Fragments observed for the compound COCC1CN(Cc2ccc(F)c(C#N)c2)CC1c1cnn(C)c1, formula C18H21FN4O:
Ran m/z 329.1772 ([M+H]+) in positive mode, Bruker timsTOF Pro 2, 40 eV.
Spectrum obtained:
- intense, >30%: 134.0406
- moderate, 5-30%: 135.0921 167.1183 95.0606
- faint, <5%: 163.0673 121.0765 107.0295 85.0646 94.0656
CCS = 182.7
